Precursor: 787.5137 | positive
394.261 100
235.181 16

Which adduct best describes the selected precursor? [2M+H]+
Composition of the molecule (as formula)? C23H31N5O
Peak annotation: 394.261 C23H32N5O+, 235.181 C14H23N2O+
SMILES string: Cn1c(CN2CCC3(CC2)CC3C(=O)N2CCCCC2)nnc1-c1ccccc1
Which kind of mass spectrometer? Bruker timsTOF Pro 2
Energy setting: 40 eV
Collision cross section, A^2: 287.9
